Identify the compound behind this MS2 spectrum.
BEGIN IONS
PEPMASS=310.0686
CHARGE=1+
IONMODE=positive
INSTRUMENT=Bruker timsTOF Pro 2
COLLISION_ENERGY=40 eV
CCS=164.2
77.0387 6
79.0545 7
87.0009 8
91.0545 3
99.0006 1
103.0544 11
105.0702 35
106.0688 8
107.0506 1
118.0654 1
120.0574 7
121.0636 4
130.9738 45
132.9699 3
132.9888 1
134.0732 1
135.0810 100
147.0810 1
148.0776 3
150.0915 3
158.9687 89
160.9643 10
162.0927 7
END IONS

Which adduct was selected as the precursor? [M+H]+
Anyone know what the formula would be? C13H15N3O2S2
SMILES: COc1ccc(CCNC(=O)CSc2nncs2)cc1
